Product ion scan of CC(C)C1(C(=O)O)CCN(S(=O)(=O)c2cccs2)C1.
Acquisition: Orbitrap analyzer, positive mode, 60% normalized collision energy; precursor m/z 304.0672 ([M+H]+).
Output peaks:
strong (>30%): 55.0540 [C4H7+] 98.9895 146.9565 [C4H3O2S2+]
medium (5-30%): 44.9792 55.0176 [C3H3O+] 68.0492 [C4H6N+] 69.0570 [C4H7N+] 70.9947 82.9947 [C4H3S+]
weak (<5%): 83.0852 [C6H11+] 90.9668
